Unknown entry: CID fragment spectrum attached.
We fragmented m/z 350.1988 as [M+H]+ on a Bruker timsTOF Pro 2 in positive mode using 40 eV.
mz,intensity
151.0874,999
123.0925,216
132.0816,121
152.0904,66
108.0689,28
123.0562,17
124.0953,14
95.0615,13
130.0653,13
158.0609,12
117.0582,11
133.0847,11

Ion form [M+H]+; neutral M computed as 350.1988 - 1.0073 = 349.1915.
Elemental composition C20H23N5O (+3.6 ppm, RDBE 12), picked from 27 formulas within 10 ppm.
Diagnostic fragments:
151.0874 C8H11N2O+, loss of C12H13N3
132.0816 C9H10N+, loss of C11H14N4O
123.0925 C7H11N2+, loss of C13H13N3O
Hence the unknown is CCc1cc(CC(=O)N2CC(n3cccn3)Cc3ccccc32)n(C)n1, corresponding to C20H23N5O.
